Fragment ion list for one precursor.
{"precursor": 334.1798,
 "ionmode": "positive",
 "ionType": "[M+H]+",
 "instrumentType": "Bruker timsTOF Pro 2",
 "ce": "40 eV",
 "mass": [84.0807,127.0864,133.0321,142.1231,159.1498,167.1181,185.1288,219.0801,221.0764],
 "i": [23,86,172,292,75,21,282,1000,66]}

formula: C14H27N3O4S
smiles: CC1CN(CCNC(=O)NCC2CCS(=O)(=O)C2)CC(C)O1
